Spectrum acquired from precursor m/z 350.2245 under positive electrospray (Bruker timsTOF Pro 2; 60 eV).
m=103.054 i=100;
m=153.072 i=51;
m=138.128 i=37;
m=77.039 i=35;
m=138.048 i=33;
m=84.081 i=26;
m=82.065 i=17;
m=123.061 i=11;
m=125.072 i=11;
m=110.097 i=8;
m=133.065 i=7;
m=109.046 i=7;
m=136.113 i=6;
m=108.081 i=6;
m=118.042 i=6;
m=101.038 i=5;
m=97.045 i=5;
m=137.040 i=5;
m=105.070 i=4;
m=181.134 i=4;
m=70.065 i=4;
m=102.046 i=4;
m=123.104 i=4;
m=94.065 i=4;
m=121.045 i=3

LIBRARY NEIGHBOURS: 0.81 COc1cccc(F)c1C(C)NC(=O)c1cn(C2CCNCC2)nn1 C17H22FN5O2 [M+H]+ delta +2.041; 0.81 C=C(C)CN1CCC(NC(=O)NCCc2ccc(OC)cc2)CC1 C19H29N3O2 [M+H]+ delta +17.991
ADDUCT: [M+H]+
FORMULA: C19H28FN3O2
DIAGNOSTIC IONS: 109.046 = fluorobenzyl; 84.081 = tetrahydropyridinium (piperidine type); 77.039 = phenyl
GROUPS: methoxy, tertiary amine, urea, benzene ring, piperidine, aryl fluoride
SMILES: C=C(C)CN1CCC(NC(=O)NC(C)c2c(F)cccc2OC)CC1
